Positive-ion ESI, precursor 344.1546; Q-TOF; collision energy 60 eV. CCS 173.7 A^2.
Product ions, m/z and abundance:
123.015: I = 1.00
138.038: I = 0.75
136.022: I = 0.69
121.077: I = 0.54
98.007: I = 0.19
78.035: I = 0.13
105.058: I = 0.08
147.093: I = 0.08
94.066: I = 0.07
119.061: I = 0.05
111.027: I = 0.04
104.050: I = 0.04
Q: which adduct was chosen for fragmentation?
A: [M+H]+
Q: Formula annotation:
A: C17H21N5OS
Q: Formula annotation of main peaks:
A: 138.038 C7H8NS+; 136.022 C7H6NS+; 123.015 C6H5NS+; 121.077 C7H9N2+; 98.007 C4H4NS+
Q: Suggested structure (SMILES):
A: c1ccnc(N2CCN(C(=O)NC(c3nccs3)C3CC3)CC2)c1
